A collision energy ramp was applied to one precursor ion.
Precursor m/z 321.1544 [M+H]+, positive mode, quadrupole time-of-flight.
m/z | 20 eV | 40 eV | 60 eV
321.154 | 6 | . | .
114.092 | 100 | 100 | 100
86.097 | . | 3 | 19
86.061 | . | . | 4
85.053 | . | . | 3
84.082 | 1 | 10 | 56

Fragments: 114.092 C6H12NO+, 86.097 C5H12N+, 84.082 C5H10N+
Formula: C13H19F3N4O2
Smiles: CCN1CCOCC1CC(=O)Nc1ccn(CC(F)(F)F)n1
